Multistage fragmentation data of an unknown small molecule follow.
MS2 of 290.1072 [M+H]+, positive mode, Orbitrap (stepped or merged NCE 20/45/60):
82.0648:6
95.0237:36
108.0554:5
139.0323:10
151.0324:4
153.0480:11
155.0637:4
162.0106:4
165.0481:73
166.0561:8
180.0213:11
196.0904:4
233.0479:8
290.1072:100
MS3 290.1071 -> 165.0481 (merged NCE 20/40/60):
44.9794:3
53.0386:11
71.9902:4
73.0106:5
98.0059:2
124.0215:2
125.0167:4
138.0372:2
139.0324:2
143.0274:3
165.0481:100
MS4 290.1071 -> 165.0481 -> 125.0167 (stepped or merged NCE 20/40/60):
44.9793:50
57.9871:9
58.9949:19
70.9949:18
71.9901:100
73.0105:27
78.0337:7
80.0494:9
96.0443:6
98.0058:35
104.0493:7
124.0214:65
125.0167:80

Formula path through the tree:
C13H16N5OS+ -(C5H7N3O)-> C8H9N2S+ -(C3H4)-> C5H5N2S+
formula	C13H15N5OS
smiles	Cc1cn2c(CN(C)C(=O)c3cn[nH]c3)c(C)nc2s1
